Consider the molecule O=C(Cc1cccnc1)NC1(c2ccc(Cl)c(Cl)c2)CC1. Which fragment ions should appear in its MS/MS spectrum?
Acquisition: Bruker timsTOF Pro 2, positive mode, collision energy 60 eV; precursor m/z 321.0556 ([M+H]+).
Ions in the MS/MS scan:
strong: [93.058 [C6H7N+] 92.050 [C6H6N+]]
medium: [120.045 [C7H6NO+] 115.055 [C9H7+]]
weak: [67.042 [C4H5N+] 149.016 [C9H6Cl+] 65.039 78.035 [C5H4N+] 150.023 [C9H7Cl+] 66.047]
Collision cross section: 172.0
